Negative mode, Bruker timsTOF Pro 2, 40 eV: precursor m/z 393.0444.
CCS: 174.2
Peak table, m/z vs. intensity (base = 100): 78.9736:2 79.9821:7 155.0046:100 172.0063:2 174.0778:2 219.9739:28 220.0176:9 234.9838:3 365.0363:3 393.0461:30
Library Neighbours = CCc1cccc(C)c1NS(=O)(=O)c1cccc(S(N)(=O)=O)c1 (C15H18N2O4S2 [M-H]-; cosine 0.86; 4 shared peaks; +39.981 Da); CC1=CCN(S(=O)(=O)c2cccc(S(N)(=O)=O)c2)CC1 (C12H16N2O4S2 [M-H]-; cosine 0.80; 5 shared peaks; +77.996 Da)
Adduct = [M-H]-
Neutral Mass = 394.0518
Formula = C14H14N6O4S2
Fragments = 234.9838 C6H7N2O4S2-; 219.9739 C6H6NO4S2-; 79.9821 H2NO2S-
Smiles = c1c(S(N)(=O)=O)cccc1S(=O)(=O)Nc1ccnn1-c1ccc(C)nn1
